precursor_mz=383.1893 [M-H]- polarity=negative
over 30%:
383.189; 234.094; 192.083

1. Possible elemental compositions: C21H25FN4O2 (+1.1 ppm), C18H26F2N4O3 (-1.9 ppm), C16H32O10 (-7.7 ppm); 69 CHNOPSFCl formulas within 10 ppm
2. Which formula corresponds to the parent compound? C21H25FN4O2
3. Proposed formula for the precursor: C21H24FN4O2-
4. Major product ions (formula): 234.094 C13H13FNO2-, 192.083 C11H11FNO-
5. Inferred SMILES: Cc1cc(CNC(=O)C2CCC(=O)N(C3CC3)C2c2ccnn2C)ccc1F
6. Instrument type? Bruker timsTOF Pro 2
7. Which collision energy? 20/40/60 eV combined
8. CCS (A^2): 197.5
